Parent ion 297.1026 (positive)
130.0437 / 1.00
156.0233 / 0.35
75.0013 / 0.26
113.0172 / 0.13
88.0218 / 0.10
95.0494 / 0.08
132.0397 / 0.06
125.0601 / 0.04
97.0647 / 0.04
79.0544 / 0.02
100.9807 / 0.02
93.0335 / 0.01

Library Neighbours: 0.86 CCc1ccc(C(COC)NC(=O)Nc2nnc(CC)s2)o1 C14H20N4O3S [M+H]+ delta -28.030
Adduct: [M+H]+
Formula: C12H16N4O3S
Precursor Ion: C12H17N4O3S+
Smiles: c1(NC(=O)NC(COC)c2ccco2)nnc(CC)s1
Instrument: Bruker timsTOF Pro 2
Collision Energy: 40 eV
Ccs: 167.0
